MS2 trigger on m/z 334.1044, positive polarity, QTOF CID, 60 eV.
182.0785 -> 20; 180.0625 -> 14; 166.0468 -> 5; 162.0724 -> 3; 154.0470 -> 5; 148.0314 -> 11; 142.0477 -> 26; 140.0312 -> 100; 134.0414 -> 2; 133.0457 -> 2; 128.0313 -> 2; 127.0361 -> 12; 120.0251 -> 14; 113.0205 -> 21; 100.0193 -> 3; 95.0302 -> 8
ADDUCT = [M+H]+
NEUTRAL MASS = 333.0959
FORMULA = C13H17F2N3O3S
FRAGMENTS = 182.0785 C10H10F2N+, 180.0625 C10H8F2N+, 142.0477 C7H6F2N+, 140.0312 C7H4F2N+, 113.0205 C6H3F2+
SMILES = CS(=O)(=O)NCC(=O)NC1CCN(c2ccc(F)cc2F)C1
